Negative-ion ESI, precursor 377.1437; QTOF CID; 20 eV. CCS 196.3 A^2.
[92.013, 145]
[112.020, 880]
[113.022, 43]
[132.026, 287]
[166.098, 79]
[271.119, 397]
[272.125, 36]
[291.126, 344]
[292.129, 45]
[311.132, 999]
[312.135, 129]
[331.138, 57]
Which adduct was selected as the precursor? [M+HCOO]-
Molecular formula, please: C14H19F3N4O2
Identify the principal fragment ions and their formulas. 311.132 C14H17F2N4O2-; 291.126 C14H16FN4O2-; 271.119 C14H15N4O2-; 132.026 C5H4F2NO-; 112.020 C5H3FNO-
Can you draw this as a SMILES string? CC(C)COc1cncc(N2CC(C(N)=O)C(C(F)(F)F)C2)n1
Name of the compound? (3S,4S)-1-[6-(2-methylpropoxy)pyrazin-2-yl]-4-(trifluoromethyl)pyrrolidine-3-carboxamide
